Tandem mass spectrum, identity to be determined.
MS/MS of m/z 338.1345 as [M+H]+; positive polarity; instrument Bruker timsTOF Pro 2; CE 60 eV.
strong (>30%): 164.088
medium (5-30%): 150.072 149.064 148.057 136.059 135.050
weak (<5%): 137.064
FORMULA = C16H20FN3O2S
SMILES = Cc1ccc(F)c2c1N(S(=O)(=O)c1cn(C(C)C)cn1)CCC2
